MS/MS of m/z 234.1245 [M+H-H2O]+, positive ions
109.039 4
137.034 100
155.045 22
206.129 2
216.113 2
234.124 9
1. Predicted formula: C12H17N3O3
2. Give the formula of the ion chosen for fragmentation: C12H16N3O2+
3. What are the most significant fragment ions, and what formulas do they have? 137.034 C6H5N2O2+, 109.039 C5H5N2O+
4. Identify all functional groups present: carboxylic acid, amide, piperidine, pyrazole
5. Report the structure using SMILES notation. CC1CCN(C(=O)c2c(C(=O)O)cnn2C)CC1
6. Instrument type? Orbitrap ID-X
7. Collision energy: NCE 30
